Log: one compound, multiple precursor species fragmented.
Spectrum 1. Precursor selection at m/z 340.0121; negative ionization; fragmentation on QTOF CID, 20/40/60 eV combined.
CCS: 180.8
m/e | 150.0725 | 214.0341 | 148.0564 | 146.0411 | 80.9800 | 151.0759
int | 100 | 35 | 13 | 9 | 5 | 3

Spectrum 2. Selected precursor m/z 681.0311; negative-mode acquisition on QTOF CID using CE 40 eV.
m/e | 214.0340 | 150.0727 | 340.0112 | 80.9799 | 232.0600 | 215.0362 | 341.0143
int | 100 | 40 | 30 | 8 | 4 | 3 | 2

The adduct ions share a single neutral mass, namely 341.0194 from 340.0121 as [M-H]-, 341.0192 from 681.0311 as [2M-H]-.
Question: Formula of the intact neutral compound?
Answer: C14H12FNO4S2
Question: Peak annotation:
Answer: from the [M-H]- precursor, 214.0341 C9H9FNO2S-; 150.0725 C9H9FN-; 148.0564 C9H7FN-; 80.9800 C4HS-
Question: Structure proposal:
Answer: O=C(O)c1csc(S(=O)(=O)N2CCCc3ccc(F)cc32)c1
